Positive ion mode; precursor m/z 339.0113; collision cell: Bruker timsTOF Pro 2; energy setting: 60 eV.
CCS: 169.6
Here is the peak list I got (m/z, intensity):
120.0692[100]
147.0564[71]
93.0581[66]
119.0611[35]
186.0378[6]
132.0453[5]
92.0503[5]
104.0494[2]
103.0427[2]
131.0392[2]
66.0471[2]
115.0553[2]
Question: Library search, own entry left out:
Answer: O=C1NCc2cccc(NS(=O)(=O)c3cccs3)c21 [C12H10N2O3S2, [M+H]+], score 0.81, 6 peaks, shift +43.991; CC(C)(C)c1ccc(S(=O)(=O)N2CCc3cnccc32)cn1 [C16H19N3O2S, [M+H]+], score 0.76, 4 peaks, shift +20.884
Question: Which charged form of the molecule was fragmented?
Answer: [M+H]+
Question: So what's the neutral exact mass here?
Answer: 338.0031
Question: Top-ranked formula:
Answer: C13H10N2O5S2
Question: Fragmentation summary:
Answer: 147.0564 C8H7N2O+; 132.0453 C8H6NO+; 120.0692 C7H8N2+; 119.0611 C7H7N2+; 93.0581 C6H7N+; 92.0503 C6H6N+
Question: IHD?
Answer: 10
Question: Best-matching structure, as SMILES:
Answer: O=C(O)c1cc(S(=O)(=O)Nc2cccc3c2C(=O)NC3)cs1
Question: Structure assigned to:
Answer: 4-[(3-oxo-2,3-dihydro-1H-isoindol-4-yl)sulfamoyl]thiophene-2-carboxylic acid
